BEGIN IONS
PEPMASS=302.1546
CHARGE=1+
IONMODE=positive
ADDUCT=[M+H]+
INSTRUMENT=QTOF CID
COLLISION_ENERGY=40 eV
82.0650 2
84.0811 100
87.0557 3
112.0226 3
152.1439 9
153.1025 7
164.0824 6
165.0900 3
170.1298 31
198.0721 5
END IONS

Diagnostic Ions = 84.0811 = tetrahydropyridinium (piperidine type)
Formula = C13H23N3O3S
Groups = sulfonamide; urea; piperidine
Smiles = C1CNC(=O)N1C1CCCN(S(=O)(=O)C2CC(C)C2)C1
